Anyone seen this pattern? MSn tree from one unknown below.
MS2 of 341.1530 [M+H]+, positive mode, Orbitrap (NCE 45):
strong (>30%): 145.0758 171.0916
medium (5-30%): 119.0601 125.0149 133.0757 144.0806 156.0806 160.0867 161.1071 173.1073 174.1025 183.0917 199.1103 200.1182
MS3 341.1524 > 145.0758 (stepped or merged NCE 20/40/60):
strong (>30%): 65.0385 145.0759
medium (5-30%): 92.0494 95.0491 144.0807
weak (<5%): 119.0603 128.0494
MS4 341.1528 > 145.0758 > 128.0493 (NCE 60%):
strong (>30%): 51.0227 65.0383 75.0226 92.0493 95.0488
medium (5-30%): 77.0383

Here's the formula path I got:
C19H22ClN4+ -(C10H13ClN2)-> C9H9N2+ -(H3N)-> C9H6N+
Question: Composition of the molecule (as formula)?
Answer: C19H21ClN4
Question: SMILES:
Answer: Clc1cccc(CN=C2Nc3ccccc3NC23CCNCC3)c1
Question: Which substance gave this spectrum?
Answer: Liproxstatin-1
